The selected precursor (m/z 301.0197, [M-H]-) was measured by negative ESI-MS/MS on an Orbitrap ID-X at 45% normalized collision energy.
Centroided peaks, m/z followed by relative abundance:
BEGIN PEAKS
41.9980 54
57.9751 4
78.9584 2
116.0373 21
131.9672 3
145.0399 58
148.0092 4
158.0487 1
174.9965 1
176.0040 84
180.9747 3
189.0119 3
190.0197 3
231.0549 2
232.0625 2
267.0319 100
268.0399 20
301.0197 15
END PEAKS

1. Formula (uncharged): C15H11ClN2OS
2. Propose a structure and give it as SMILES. O=c1nc(SCc2cccc(Cl)c2)[nH]c2ccccc12
